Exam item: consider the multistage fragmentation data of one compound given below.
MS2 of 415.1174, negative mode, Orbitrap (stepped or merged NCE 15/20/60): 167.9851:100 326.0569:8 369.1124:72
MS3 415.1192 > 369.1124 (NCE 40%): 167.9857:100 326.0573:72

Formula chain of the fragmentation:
C20H20ClN4O4- -(CH2O2)-> C19H18ClN4O2-
- Give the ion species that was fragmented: [M+HCOO]-
- Empirical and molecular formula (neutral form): C19H19ClN4O2
- Can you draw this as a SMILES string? CCCOc1ccc(NC(=O)c2cncc(-c3cnn(C)c3)c2)cc1Cl
